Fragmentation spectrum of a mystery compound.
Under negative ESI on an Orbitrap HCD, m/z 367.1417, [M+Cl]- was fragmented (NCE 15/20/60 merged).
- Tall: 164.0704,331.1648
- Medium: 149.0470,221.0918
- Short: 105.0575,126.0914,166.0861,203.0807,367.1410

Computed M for [M+Cl]-: 367.1417 - 34.9694 = 332.1723
Of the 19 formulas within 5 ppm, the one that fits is C18H24N2O4 (-3.9 ppm, RDBE 8).
With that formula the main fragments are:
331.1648 C18H23N2O4-, loss of hydrogen chloride (ClH)
221.0918 C11H13N2O3-, loss of C7H11ClO
203.0807 C11H11N2O2-, loss of C7H13ClO2
166.0861 C9H12NO2-, loss of C9H12ClNO2
164.0704 C9H10NO2-, loss of C9H14ClNO2
149.0470 C8H7NO2-, loss of C10H17ClNO2
105.0575 C7H7N-, loss of C11H17ClNO4
Explained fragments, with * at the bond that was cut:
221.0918 *NCC(=O)Nc1ccc(C(=O)OC)cc1C
164.0704 *Nc1ccc(C(=O)OC)cc1C
105.0575 *Nc1ccc(*)cc1C
Everything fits COC(=O)c1ccc(NC(=O)CNC(=O)C2CCCCC2)c(C)c1, a C18H24N2O4 molecule.
